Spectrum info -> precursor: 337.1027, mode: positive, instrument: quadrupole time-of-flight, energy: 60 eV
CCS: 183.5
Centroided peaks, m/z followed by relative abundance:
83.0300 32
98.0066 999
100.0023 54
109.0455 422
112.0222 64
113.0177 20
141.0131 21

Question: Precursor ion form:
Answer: [M+H]+
Question: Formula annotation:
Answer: C16H17FN2O3S
Question: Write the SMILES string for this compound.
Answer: COC(=O)CC(C)NC(=O)c1cnc(Cc2ccc(F)cc2)s1
